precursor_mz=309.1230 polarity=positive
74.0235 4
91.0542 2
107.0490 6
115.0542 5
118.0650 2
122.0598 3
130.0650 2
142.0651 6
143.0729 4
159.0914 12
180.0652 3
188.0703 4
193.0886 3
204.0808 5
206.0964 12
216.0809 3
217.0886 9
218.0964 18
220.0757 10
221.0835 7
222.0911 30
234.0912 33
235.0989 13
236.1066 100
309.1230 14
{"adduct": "[M+H]+", "formula": "C18H16N2O3", "precursor_ion": "C18H17N2O3+", "fragments": "236.1066 C16H14NO+; 235.0989 C16H13NO+; 234.0912 C16H12NO+; 222.0911 C15H12NO+; 220.0757 C15H10NO+; 218.0964 C16H12N+; 206.0964 C15H12N+; 159.0914 C10H11N2+", "diagnostic_ions": "159.0914 = tryptophan immonium", "rdbe": "12", "class": "Alkaloids and derivatives > Harmala alkaloids", "smiles": "O=C(O)C1Cc2c([nH]c3ccccc23)C(c2ccc(O)cc2)N1", "instrument": "Orbitrap ID-X", "collision_energy": "merged NCE 20/30/60"}
